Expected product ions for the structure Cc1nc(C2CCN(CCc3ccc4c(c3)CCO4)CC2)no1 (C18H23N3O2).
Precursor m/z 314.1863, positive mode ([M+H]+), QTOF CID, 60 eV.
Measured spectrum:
77.039=17 = C6H5+
79.054=11 = C6H7+
91.054=100 = C7H7+
93.070=5 = C7H9+
103.054=13 = C8H7+
104.062=12 = C8H8+
107.049=43 = C7H7O+
115.054=7 = C9H7+
117.070=20 = C9H9+
119.086=30 = C9H11+
127.055=28 = C10H7+
128.062=56 = C10H8+
131.050=13 = C9H7O+
132.057=32 = C7H6N3+
145.065=3 = C10H9O+
147.081=55 = C10H11O+
Collision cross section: 173.3
